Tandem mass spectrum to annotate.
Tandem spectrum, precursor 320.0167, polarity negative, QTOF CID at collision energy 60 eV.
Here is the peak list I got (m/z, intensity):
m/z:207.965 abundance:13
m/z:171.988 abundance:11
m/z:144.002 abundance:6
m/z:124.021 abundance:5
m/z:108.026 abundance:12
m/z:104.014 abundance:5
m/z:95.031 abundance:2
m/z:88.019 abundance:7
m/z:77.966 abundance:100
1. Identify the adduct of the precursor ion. [M-H]-
2. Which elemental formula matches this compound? C12H13ClFNO4S
3. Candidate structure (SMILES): O=C(O)C1CCC(NS(=O)(=O)c2ccc(F)cc2Cl)C1
